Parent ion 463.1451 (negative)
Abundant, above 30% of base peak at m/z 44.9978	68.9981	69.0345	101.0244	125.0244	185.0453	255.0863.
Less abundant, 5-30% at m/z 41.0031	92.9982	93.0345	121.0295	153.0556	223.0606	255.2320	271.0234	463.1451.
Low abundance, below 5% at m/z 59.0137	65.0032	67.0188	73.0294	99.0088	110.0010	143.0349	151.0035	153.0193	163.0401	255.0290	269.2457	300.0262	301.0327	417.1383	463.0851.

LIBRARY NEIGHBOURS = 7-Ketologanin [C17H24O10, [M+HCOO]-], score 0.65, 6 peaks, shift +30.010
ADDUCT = [M+HCOO]-
NEUTRAL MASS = 418.1475
FORMULA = C18H26O11
RDBE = 6
CLASS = Lipids and lipid-like molecules > Prenol lipids > Terpene glycosides
NP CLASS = Terpenoids > Monoterpenoids
SMILES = CC=C1C(OC2OC(CO)C(O)C(O)C2O)OC=C(C(=O)OC)C1CC(=O)OC
NAME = oleoside dimethyl ester
INSTRUMENT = Orbitrap ID-X, MSn scans merged into one pseudo-MS2
COLLISION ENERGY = stepped or merged NCE 15/20/40/60
